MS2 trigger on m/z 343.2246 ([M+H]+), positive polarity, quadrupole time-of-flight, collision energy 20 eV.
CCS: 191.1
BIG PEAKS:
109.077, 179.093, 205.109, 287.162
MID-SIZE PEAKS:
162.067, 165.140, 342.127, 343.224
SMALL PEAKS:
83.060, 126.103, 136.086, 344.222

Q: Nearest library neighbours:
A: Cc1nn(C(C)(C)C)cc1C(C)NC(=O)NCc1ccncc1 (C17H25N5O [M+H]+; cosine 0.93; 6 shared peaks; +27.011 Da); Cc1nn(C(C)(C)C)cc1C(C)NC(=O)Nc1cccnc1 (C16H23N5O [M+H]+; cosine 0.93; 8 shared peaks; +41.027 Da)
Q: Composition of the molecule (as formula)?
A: C18H26N6O
Q: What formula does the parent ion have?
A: C18H27N6O+
Q: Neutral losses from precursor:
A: C4H8 (butene) to 287.162
Q: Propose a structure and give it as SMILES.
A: Cc1nn(C(C)(C)C)cc1C(C)NC(=O)Nc1cnc(C2CC2)nc1
Q: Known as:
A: 3-[1-(1-tert-butyl-3-methyl-1H-pyrazol-4-yl)ethyl]-1-(2-cyclopropylpyrimidin-5-yl)urea
